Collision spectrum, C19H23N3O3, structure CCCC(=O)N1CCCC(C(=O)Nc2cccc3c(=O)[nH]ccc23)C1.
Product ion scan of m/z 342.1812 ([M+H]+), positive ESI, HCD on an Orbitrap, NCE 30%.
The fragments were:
272.1394 [9] C15H18N3O2+, 254.1285 [8] C15H16N3O+, 182.1174 [47] C10H16NO2+, 161.0708 [27] C9H9N2O+, 154.1224 [49] C9H16NO+, 112.0755 [100] C6H10NO+, 84.0806 [51] C5H10N+
